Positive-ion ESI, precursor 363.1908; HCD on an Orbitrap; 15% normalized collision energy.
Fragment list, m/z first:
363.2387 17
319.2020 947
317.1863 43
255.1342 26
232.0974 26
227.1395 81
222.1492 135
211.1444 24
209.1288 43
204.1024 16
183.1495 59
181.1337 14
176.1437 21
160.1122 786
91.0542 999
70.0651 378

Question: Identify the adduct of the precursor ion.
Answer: [M+H]+
Question: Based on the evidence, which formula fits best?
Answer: C19H26N2O5
Question: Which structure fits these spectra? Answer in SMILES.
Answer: CC(C)CC(NC(=O)C1CCCN1C(=O)OCc1ccccc1)C(=O)O
Question: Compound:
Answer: Prolylleucine
